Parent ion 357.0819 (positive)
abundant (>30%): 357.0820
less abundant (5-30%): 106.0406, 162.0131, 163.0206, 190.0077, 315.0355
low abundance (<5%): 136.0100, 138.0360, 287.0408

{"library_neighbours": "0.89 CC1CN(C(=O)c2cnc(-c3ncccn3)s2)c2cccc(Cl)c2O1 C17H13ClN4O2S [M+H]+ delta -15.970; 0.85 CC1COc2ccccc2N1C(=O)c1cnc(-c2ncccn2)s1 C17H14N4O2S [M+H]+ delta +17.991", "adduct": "[M+H]+", "neutral_mass": "356.0743", "formula": "C17H13FN4O2S", "fragments": "315.0355 C14H8FN4O2S+; 138.0360 C7H5FNO+", "smiles": "CC1CN(C(=O)c2cnc(-c3ncccn3)s2)c2cccc(F)c2O1", "name": "8-fluoro-2-methyl-4-[2-(pyrimidin-2-yl)-1,3-thiazole-5-carbonyl]-3,4-dihydro-2H-1,4-benzoxazine", "instrument": "Bruker timsTOF Pro 2", "collision_energy": "stepped 20/40/60 eV", "ccs": "179.7"}
